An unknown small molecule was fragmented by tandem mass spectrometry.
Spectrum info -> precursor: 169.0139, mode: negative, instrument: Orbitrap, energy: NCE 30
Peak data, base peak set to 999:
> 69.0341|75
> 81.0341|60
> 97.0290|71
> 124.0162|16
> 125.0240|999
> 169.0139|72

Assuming [M-H]-, what neutral mass results? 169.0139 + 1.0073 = 170.0212 Da.
5 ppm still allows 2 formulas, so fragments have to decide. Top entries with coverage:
C5H8F2O2S -0.8 ppm, 100%
C7H6O5 -2.0 ppm, 100%
Equal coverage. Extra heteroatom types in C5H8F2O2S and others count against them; C7H6O5 stands (-2.0 ppm, RDBE 5).
Fragment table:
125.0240 C6H5O3-, loss of carbon dioxide (CO2)
97.0290 C5H5O2-, loss of C2O3
81.0341 C5H5O-, loss of C2O4
Rough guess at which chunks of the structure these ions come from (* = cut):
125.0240 *c1cc(O)c(O)c(O)c1
Conclusion: Gallic acid, C7H6O5, O=C(O)c1cc(O)c(O)c(O)c1.
